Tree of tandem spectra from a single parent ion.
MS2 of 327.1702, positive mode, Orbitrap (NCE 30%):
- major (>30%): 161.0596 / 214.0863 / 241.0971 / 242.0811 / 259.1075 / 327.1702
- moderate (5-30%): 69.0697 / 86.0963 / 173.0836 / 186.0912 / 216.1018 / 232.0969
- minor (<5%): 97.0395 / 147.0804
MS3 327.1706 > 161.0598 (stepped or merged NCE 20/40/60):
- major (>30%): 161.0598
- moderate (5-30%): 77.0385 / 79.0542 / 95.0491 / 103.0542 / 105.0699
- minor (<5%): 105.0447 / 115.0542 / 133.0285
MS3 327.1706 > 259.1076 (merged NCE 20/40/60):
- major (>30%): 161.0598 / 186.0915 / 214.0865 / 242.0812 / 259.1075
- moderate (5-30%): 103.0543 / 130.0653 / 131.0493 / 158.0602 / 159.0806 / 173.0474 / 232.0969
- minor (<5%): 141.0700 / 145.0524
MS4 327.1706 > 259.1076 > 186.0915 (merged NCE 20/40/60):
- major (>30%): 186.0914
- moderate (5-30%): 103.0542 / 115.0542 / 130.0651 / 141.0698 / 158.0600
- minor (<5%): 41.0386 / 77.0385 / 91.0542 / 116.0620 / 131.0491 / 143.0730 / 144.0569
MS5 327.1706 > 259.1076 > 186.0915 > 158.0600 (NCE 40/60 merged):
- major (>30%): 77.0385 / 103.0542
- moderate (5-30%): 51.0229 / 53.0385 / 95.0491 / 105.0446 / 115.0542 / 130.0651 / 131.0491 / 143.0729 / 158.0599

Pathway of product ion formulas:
C19H23N2O3+ -(C5H8)-> C14H15N2O3+ -(C2H3NO2)-> C12H12NO+ -(C2H4)-> C10H8NO+
1. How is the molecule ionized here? [M+H]+
2. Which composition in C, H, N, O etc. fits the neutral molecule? C19H22N2O3
3. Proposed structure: CC1Cc2cc(-c3cc(CC(=O)NC4CCCC4)no3)ccc2O1
